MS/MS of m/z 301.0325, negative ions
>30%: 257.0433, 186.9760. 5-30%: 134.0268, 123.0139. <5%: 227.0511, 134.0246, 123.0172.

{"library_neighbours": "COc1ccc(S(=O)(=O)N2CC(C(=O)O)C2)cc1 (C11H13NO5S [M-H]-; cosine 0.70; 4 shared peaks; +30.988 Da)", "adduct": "[M-H]-", "candidate_formulas": "C11H14N2O4S2 (+0.9 ppm), C14H13F3S2 (-4.3 ppm), C14H8ClFN4O (+9.0 ppm); 72 CHNOPSFCl formulas within 10 ppm", "formula": "C11H14N2O4S2", "groups": "carboxylic acid, sulfonamide, thioether, pyridine, pyrrolidine", "smiles": "O=C(O)CSc1ccc(S(=O)(=O)N2CCCC2)cn1", "instrument": "Bruker timsTOF Pro 2", "collision_energy": "20 eV", "ccs": "165.2"}
